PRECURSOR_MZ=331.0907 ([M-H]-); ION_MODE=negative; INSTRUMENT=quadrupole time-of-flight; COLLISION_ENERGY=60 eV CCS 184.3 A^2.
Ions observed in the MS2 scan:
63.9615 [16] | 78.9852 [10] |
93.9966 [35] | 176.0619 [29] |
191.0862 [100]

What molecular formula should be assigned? C12H20N4O3S2. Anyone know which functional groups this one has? sulfonamide; urea; thiazole. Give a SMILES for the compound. CS(=O)(=O)NC1CCCCC1NC(=O)NCc1nccs1.
